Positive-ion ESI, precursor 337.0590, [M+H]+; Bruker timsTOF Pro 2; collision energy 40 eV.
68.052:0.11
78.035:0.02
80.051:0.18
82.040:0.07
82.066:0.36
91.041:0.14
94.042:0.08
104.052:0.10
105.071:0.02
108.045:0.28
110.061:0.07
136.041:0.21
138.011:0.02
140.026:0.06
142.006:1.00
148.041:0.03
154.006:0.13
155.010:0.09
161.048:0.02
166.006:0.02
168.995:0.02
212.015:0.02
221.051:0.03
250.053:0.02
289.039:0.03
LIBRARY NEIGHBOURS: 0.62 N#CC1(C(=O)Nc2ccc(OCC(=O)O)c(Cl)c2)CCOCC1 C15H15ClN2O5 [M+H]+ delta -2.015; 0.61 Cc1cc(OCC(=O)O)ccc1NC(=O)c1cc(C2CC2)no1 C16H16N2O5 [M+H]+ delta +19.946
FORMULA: C15H13ClN2O5
FRAGMENTS: 154.006 C7H5ClNO+; 142.006 C6H5ClNO+; 136.041 C7H6NO2+; 108.045 C6H6NO+; 91.041 C6H5N+; 82.066 C5H8N+; 80.051 C5H6N+; 68.052 C4H6N+
GROUPS: carboxylic acid, amide, benzene ring, aryl chloride
SMILES: O=C(O)COc1ccc(NC(=O)c2cc(C3CC3)no2)cc1Cl
NAME: 2-[2-chloro-4-(3-cyclopropyl-1,2-oxazole-5-amido)phenoxy]acetic acid
